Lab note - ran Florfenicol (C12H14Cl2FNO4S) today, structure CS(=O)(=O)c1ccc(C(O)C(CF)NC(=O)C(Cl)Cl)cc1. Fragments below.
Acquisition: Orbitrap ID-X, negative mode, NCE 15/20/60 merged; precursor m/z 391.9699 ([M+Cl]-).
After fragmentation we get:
78.986; 22%
82.946; 5%
119.050; 35%
168.996; 6%
185.027; 11%
218.988; 10%
335.986; 25%
355.992; 100%
